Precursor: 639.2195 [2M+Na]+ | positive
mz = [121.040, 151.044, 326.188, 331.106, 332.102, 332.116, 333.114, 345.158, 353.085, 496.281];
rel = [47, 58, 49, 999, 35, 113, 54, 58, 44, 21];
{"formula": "C18H16N2O3", "fragments": "331.106 C18H16N2NaO3+", "smiles": "O=C(O)CCc1ccc(NC(=O)c2ccc3cc[nH]c3c2)cc1", "instrument": "Bruker timsTOF Pro 2", "collision_energy": "stepped 20/40/60 eV", "ccs": "246.6"}
